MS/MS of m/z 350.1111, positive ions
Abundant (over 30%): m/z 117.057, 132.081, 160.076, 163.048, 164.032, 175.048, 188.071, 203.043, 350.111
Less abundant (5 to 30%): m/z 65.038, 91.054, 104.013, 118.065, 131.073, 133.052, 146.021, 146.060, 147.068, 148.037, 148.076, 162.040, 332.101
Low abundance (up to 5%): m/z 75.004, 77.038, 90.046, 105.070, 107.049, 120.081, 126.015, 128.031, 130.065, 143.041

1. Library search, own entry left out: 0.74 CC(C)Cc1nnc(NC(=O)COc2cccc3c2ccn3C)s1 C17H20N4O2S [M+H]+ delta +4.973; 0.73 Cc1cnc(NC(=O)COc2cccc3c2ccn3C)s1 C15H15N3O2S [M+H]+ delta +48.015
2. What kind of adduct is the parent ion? [M+H]+
3. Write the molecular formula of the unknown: C17H14F3N3O2
4. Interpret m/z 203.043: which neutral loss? C9H9NO
5. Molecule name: EiM08-38356
6. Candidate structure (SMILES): Cn1ccc2c(OCC(=O)Nc3ccc(C(F)(F)F)cn3)cccc21
7. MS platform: Orbitrap ID-X, MSn scans merged into one pseudo-MS2
8. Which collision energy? NCE 15/20/30/40/60 merged
